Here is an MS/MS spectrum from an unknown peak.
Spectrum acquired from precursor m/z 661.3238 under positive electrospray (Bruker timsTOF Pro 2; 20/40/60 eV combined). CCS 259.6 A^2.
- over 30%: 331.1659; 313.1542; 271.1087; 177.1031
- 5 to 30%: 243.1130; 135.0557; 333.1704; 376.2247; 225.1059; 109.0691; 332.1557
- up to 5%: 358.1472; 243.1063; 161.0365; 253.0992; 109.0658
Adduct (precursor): [2M+H]+
neutral_monoisotopic_mass: 330.1580
Assign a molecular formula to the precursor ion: C36H45N4O8+
For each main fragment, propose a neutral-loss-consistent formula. 331.1659 C18H23N2O4+; 313.1542 C18H21N2O3+; 271.1087 C15H15N2O3+; 243.1130 C14H15N2O2+; 177.1031 C10H13N2O+
Neutral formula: C18H22N2O4
Double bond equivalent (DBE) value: 9
Top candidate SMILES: CC(C)Oc1ccc(C#N)cc1NC(=O)CC1(C(=O)O)CCCC1
Molecule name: 1-({[5-cyano-2-(propan-2-yloxy)phenyl]carbamoyl}methyl)cyclopentane-1-carboxylic acid
